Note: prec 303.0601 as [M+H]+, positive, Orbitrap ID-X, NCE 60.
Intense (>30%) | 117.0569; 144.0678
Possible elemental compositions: C7H13ClF2N6OS (0.0 ppm), C13H5F3N6 (+0.1 ppm), C16H15O2PS (-0.7 ppm), C9H10F4N2O5 (+0.8 ppm), C15H11FN2O2S (+1.0 ppm); 29 CHNOPSFCl formulas within 5 ppm
What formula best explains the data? C15H11FN2O2S
Major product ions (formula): 144.0678 C9H8N2+
Functional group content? sulfonamide; benzene ring; pyridine; aryl fluoride
SMILES: O=S(=O)(Nc1cnc2ccccc2c1)c1ccc(F)cc1
Compound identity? 4-FLUORO-N-(QUINOLIN-3-YL)BENZENESULFONAMIDE
